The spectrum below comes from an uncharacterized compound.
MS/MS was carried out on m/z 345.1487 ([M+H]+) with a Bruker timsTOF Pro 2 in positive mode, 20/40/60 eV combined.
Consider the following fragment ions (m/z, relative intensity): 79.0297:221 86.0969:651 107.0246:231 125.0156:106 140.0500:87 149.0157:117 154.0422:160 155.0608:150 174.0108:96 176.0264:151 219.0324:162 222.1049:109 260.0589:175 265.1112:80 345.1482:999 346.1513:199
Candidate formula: C18H21ClN4O. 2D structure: Cc1nc(C#N)c(NCC(c2ccccc2Cl)N2CCCCC2)o1.
